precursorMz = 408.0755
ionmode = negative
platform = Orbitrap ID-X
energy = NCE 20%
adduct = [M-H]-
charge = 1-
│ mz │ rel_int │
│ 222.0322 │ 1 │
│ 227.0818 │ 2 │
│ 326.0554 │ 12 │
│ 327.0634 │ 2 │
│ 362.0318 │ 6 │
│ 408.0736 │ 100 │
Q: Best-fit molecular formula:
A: C21H16ClN3O4
Q: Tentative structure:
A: CCOC(=O)c1c(Nc2ccccc2Cl)oc(C=C2C=Nc3ncccc32)c1O
Q: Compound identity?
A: Cdc7-IN-1
